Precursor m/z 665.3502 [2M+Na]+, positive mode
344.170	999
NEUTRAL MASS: 321.1801
FORMULA: C15H23N5O3
PRECURSOR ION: C30H46N10NaO6+
FRAGMENTS: 344.170 C15H23N5NaO3+
RDBE: 7
INSTRUMENT: Bruker timsTOF Pro 2
COLLISION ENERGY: 40 eV
CCS: 253.2
